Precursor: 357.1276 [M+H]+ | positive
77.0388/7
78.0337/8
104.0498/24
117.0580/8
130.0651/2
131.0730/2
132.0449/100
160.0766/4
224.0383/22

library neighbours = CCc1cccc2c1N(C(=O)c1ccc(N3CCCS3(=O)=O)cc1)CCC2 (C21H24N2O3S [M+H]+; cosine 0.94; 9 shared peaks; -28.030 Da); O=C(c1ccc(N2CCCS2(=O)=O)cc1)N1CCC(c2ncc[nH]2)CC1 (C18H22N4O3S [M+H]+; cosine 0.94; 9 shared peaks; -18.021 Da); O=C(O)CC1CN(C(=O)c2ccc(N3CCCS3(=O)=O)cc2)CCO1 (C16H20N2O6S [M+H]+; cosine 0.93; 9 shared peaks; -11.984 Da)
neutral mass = 356.1195
candidate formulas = C19H20N2O3S (+2.4 ppm), C11H21F5N2O3S (+2.9 ppm), C7H20F4N8S2 (+4.1 ppm), C18H23Cl2FN2 (-5.4 ppm), C9H15F3N8O4 (+9.8 ppm); 100 CHNOPSFCl formulas within 10 ppm
formula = C19H20N2O3S
fragments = 224.0383 C10H10NO3S+, 132.0449 C8H6NO+, 117.0580 C8H7N+, 104.0498 C7H6N+, 77.0388 C6H5+
diagnostic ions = 77.0388 = phenyl
smiles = CC1Cc2ccccc2N1C(=O)c1ccc(N2CCCS2(=O)=O)cc1
instrument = Bruker timsTOF Pro 2
collision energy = 60 eV
ccs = 187.3
